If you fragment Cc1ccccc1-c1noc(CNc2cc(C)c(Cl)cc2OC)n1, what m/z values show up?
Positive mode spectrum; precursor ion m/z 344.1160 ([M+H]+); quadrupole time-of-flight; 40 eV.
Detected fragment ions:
mz,intensity
118.066,16
121.089,11
131.073,13
155.027,8
168.022,32
169.029,100
182.037,7
184.053,68
